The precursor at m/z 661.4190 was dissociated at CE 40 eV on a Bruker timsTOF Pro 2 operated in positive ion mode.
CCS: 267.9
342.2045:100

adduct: [2M+Na]+
formula: C19H29NO3
fragments: 342.2045 C19H29NNaO3+
